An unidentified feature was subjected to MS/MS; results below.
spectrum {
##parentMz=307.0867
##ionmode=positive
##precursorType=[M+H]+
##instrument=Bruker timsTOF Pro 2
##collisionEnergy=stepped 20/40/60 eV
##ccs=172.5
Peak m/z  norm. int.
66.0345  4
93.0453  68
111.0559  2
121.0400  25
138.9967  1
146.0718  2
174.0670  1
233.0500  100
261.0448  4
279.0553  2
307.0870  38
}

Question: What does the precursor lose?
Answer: C2H6O (ethanol) to 261.0448; C3H6O2 (C3H6O2 (methyl acetate or propionic acid)) to 233.0500
Question: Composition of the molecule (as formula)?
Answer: C13H14N4O3S
Question: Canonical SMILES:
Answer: CCOC(=O)Cc1csc(NC(=O)c2cnc(C)cn2)n1
